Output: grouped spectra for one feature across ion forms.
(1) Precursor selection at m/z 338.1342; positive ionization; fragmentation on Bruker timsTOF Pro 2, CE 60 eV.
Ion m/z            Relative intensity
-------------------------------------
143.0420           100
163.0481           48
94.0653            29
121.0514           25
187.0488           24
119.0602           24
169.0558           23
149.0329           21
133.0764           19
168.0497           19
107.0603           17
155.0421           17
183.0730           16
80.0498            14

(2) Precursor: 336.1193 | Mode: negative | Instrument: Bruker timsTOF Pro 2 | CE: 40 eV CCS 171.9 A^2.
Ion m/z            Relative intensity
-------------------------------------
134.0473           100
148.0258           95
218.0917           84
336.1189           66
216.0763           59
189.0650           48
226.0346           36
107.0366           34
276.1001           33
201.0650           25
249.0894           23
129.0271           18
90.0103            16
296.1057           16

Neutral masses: 337.1269 from 338.1342 as [M+H]+; 337.1266 from 336.1193 as [M-H]-.
formula: C14H14F3N7
fragments: from the [M-H]- precursor, 218.0917 C9H11F3N3-, 216.0763 C9H9F3N3-, 189.0650 C8H8F3N2-, 148.0258 C5H3F3N2-, 134.0473 C5H4N5-
smiles: FC(F)(F)c1cnc(C2CCCN(c3cncc4nncn34)C2)[nH]1
